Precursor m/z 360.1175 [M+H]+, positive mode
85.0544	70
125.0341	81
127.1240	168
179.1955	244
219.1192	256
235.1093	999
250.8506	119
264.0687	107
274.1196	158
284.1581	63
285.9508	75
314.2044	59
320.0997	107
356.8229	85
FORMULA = C15H16F3N3O4
FRAGMENTS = 125.0341 C5H5N2O2+
SMILES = COC1(c2nnc(COc3ccc(C(F)(F)F)nc3C)o2)CCOC1
INSTRUMENT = Bruker timsTOF Pro 2
COLLISION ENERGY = 20/40/60 eV combined
CCS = 199.6
